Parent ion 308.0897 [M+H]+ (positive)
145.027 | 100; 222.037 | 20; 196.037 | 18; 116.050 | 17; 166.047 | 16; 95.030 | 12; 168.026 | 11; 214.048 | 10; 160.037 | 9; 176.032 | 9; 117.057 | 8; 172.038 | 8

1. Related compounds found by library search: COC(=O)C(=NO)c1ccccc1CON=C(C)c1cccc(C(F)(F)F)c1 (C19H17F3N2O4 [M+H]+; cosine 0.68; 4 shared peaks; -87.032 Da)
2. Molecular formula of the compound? C16H12F3NO2
3. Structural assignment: O=C1C2C3C=CC(C3)C2C(=O)N1c1cccc(C(F)(F)F)c1
4. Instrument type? Bruker timsTOF Pro 2
5. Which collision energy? 60 eV
